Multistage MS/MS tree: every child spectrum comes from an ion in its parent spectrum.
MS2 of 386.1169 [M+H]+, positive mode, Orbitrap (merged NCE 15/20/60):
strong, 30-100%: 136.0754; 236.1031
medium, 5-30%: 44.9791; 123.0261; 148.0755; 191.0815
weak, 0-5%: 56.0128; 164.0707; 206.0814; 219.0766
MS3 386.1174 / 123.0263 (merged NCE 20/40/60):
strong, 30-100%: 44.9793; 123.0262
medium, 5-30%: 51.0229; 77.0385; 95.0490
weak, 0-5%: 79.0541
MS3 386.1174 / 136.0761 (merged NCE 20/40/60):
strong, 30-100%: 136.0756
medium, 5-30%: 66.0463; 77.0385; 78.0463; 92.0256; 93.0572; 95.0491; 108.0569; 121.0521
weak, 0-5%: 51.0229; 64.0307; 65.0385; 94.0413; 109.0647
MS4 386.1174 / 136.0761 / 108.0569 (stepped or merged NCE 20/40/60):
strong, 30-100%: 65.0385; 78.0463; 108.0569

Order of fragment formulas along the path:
C19H20N3O4S+, minus C12H13N3O4 gives C7H7S+
C19H20N3O4S+, minus C11H10N2O3S gives C8H10NO+, minus CH2N gives C7H8O+
Give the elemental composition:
C19H19N3O4S
Assigned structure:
COc1cccc(N2CC(=O)N(NC(=O)CSc3ccccc3)CC2=O)c1
Title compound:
N-[4-(3-methoxyphenyl)-2,5-dioxo-1-piperazinyl]-2-(phenylsulfanyl)acetamide
